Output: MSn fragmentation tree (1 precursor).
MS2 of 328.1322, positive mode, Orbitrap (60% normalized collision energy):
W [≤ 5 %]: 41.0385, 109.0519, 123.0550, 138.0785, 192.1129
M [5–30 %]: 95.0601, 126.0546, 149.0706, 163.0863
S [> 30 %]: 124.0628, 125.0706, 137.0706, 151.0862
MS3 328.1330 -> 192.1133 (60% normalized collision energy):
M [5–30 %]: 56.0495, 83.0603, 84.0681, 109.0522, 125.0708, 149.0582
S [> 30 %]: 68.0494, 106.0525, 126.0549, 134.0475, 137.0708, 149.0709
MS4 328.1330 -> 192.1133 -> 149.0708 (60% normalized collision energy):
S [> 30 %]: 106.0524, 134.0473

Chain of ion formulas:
C14H22N3O4S+ -(C4H8O3S)-> C10H14N3O+ -(C2H5N)-> C8H9N2O+
1. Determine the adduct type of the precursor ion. [M+H]+
2. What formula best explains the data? C14H21N3O4S
3. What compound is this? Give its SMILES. COc1ccnc(N2CCN(S(=O)(=O)C3CCOC3)CC2)c1
